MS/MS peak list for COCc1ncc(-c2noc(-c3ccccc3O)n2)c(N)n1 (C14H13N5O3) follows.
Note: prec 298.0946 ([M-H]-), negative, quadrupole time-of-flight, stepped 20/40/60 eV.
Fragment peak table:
intense [over 30%]	147.055 [C8H7N2O-], 178.074 [C7H8N5O-], 298.095 [C14H12N5O3-]
moderate [5 to 30%]	107.037, 146.047 [C6H4N5-]
faint [up to 5%]	280.084 [C14H10N5O2-]
Ion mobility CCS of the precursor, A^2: 169.1
